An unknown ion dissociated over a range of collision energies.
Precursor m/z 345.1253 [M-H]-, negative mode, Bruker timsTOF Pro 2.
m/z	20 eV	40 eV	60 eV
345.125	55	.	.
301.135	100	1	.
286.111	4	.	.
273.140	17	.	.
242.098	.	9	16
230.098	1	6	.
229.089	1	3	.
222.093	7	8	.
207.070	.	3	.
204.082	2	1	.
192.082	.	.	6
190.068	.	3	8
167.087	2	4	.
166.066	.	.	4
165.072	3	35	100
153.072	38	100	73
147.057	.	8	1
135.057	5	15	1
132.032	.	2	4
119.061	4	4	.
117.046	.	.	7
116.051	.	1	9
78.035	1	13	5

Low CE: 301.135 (C20H17N2O-) most intense. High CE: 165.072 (C13H9-) most intense.
Fragments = 301.135 C20H17N2O-; 273.140 C19H17N2-; 165.072 C13H9-; 153.072 C12H9-; 135.057 C7H7N2O-; 78.035 C5H4N-
Formula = C21H18N2O3
Smiles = c1(CN(C)C(=O)c2ccc(C(=O)O)cn2)ccccc1-c1ccccc1
Name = 6-[({[1,1'-biphenyl]-2-yl}methyl)(methyl)carbamoyl]pyridine-3-carboxylic acid
